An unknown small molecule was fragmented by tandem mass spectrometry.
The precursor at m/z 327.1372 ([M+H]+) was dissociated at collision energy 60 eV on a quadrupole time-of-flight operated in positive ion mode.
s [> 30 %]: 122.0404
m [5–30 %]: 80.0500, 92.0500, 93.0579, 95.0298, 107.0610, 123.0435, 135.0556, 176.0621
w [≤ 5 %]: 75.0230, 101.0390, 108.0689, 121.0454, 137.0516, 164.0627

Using [M+H]+, the arithmetic 327.1372 - 1.0073 gives 326.1299 Da for M.
Mass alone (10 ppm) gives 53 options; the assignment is C16H15FN6O, error +2.4 ppm, RDBE 12.
Annotated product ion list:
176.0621 C9H7FN3+, loss of C7H9N3O
135.0556 C7H7N2O+, loss of C9H9FN4
95.0298 C6H4F+, loss of C10H12N6O
92.0500 C6H6N+, loss of C10H10FN5O
80.0500 C5H6N+, loss of C11H10FN5O
Matched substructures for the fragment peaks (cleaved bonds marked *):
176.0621 *Cc1nc(-c2ccc(F)cc2)n[nH]1
135.0556 *C(=O)NCc1ccncc1
95.0298 *c1ccc(F)cc1
92.0500 *Cc1ccncc1
The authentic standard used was 3-{[3-(4-fluorophenyl)-1H-1,2,4-triazol-5-yl]methyl}-1-[(pyridin-4-yl)methyl]urea, C16H15FN6O, SMILES O=C(NCc1ccncc1)NCc1nc(-c2ccc(F)cc2)n[nH]1.
